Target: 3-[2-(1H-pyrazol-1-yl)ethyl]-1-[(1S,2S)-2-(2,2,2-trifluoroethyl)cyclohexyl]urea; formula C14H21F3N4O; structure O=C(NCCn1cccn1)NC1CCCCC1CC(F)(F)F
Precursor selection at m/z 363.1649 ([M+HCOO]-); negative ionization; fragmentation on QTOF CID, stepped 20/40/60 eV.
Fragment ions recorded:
m/z,I
297.154,1000
140.088,902
317.160,565
277.148,562
257.141,532
363.165,354
162.079,179
119.025,68
163.088,55
138.073,47
189.103,38
CCS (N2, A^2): 181.5
